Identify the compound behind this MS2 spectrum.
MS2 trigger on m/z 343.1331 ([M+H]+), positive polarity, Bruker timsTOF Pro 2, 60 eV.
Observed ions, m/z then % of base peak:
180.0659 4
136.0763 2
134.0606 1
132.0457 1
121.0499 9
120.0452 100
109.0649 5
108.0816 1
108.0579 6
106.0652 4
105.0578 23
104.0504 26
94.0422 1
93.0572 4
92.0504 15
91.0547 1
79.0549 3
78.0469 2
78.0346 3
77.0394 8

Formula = C15H22N2O5S
Smiles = COC(=O)CNc1ccc(S(=O)(=O)N2CC(C)OC(C)C2)cc1
